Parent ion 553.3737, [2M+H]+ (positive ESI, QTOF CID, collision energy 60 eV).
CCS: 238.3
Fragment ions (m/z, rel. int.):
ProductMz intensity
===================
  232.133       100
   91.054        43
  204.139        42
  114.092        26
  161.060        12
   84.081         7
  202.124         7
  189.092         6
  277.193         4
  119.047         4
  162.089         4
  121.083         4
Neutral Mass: 276.1838
Precursor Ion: C32H49N4O4+
Fragments: 232.133 C14H18NO2+; 204.139 C13H18NO+; 202.124 C13H16NO+; 189.092 C12H13O2+; 161.060 C10H9O2+; 114.092 C6H12NO+; 91.054 C7H7+; 84.081 C5H10N+
Diagnostic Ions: 91.054 = benzyl/tropylium
Formula: C16H24N2O2
Rdbe: 6
Groups: amide; tertiary amine; benzene ring
Smiles: CC1COCCN(C(=O)c2ccc(CN(C)C)cc2)C1
